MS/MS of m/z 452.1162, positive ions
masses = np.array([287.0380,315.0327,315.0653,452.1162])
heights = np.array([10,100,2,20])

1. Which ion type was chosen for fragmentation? [M+H]+
2. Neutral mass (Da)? 451.1099
3. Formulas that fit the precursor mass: C11H24Cl2FN9O3S (+1.2 ppm), C24H19ClFN3O3 (-2.2 ppm), C21H19F2NO8 (+2.3 ppm); 137 CHNOPSFCl formulas within 5 ppm
4. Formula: C24H19ClFN3O3
5. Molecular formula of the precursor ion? C24H20ClFN3O3+
6. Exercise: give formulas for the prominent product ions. 315.0327 C16H9ClFN2O2+; 287.0380 C15H9ClFN2O+
7. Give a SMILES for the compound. c1c(Cl)ccc2c1c(-c1ccccc1F)nc(=O)n2CC(=O)Nc1ccccc1OCC
8. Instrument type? Orbitrap ID-X
9. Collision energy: 20% (normalized)
